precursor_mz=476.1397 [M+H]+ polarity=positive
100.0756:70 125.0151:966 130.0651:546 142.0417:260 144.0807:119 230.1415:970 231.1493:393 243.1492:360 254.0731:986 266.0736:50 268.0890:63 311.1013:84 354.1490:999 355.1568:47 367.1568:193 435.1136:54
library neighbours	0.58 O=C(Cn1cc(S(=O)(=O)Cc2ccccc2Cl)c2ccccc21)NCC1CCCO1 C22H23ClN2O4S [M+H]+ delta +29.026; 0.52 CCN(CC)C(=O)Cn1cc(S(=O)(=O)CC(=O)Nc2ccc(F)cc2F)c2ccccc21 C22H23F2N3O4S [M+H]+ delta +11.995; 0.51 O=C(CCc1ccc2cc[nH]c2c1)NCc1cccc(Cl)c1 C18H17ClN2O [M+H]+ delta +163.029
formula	C23H26ClN3O4S
diagnostic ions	125.0151 = chlorobenzyl
rdbe	12
smiles	CCN(CC)C(=O)Cn1cc(S(=O)(=O)CC(=O)NCc2ccccc2Cl)c2ccccc21
instrument	Orbitrap ID-X
collision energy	NCE 30%
